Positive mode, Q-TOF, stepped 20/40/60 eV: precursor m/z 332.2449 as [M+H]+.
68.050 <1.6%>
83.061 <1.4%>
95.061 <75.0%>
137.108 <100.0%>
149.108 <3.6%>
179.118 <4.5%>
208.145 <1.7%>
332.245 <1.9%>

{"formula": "C18H29N5O", "fragments": "179.118 C10H15N2O+, 149.108 C9H13N2+, 137.108 C8H13N2+, 95.061 C5H7N2+", "rdbe": "7", "smiles": "Cc1nn(C(C)C)cc1CNC(c1nccn1C)C1CCOCC1"}
